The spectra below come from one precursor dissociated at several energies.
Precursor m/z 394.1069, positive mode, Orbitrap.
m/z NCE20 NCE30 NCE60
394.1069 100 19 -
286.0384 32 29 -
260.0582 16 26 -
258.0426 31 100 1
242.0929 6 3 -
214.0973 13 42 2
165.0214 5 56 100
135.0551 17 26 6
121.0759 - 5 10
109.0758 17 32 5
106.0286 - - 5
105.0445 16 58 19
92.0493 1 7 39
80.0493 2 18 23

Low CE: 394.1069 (C20H17ClN5O2+) most intense. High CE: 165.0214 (C8H6ClN2+) most intense.
Adduct: [M+H]+. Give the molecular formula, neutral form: C20H16ClN5O2. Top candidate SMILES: O=C(NCc1cccnc1)c1cccn1Cc1noc(-c2ccc(Cl)cc2)n1. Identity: 1-{[5-(4-CHLOROPHENYL)-1,2,4-OXADIAZOL-3-YL]METHYL}-N-[(PYRIDIN-3-YL)METHYL]-1H-PYRROLE-2-CARBOXAMIDE.
